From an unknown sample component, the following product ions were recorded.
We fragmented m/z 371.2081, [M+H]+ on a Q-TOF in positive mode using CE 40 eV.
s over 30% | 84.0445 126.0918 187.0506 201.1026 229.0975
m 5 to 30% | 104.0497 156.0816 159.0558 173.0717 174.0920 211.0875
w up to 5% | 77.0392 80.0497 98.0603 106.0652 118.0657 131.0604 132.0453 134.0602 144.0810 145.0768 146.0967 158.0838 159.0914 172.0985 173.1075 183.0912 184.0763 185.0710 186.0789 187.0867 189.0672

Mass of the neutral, [M+H]+ basis: 371.2081 - 1.0073 = 370.2008 Da
For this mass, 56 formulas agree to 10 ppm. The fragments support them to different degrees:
C20H26N4O3 +0.9 ppm, 100%
C13H26N10OS -1.0 ppm, 94%
C10H24F2N10O3 +2.0 ppm, 86%
C12H30N6O5S +2.7 ppm, 80%
Given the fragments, C20H26N4O3 is the most plausible formula (+0.9 ppm; RDBE 10).
How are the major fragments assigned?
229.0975 C13H13N2O2+, loss of C7H14N2O
211.0875 C13H11N2O+, loss of C7H16N2O2
201.1026 C12H13N2O+, loss of C8H14N2O2
187.0506 C10H7N2O2+, loss of C10H20N2O
159.0558 C9H7N2O+, loss of C11H20N2O2
126.0918 C7H12NO+, loss of C13H15N3O2
84.0445 C4H6NO+, loss of C16H21N3O2
Fragment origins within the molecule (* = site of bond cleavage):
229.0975 *C(=O)c1nn(-c2ccccc2)cc1OCCC
201.1026 *c1nn(-c2ccccc2)cc1OCCC
187.0506 *Oc1cn(-c2ccccc2)nc1C(*)=O
159.0558 *Oc1cn(-c2ccccc2)nc1*
Identification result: N-[5-oxo-1-(propan-2-yl)pyrrolidin-3-yl]-1-phenyl-4-propoxy-1H-pyrazole-3-carboxamide (C20H26N4O3) with SMILES CCCOc1cn(-c2ccccc2)nc1C(=O)NC1CC(=O)N(C(C)C)C1.
